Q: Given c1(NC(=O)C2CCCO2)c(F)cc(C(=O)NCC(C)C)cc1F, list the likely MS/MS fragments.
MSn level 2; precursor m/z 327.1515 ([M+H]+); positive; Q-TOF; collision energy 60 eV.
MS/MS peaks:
183.037 25 C8H5F2N2O+
173.053 27 C7H7F2N2O+
156.027 999 C7H4F2NO+
155.042 25 C7H5F2N2+
130.047 440 C6H6F2N+
128.032 498 C6H4F2N+
110.041 255
108.025 180
101.021 32
90.035 66
83.030 35
Ion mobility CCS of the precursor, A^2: 183.3
